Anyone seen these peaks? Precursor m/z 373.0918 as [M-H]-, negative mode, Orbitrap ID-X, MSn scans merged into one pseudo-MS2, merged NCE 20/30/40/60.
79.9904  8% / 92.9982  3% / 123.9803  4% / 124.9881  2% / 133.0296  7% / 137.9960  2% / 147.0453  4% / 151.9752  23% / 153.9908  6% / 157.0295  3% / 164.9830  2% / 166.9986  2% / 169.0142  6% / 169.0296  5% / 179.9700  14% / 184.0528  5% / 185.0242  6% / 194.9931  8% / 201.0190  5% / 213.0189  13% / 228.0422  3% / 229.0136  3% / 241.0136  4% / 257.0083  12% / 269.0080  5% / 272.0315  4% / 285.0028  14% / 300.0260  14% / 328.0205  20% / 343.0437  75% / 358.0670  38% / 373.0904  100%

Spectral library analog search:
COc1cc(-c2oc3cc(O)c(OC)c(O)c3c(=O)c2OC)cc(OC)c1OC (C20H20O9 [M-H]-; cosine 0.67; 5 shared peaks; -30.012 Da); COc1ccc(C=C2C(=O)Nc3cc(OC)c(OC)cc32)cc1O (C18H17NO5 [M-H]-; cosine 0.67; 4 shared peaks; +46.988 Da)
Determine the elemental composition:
C19H18O8
Annotate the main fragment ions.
358.0670 C18H14O8-; 343.0437 C17H11O8-; 213.0189 C12H5O4-
Class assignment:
Flavonoids / O-methylated flavonoids
What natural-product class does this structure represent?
Shikimates and Phenylpropanoids > Flavonoids > Flavones
Identify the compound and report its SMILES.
O(C)c1c(OC)c(OC)c(O)c2c(=O)cc(-c3c(O)cccc3OC)oc12
Common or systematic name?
Skullcapflavone II
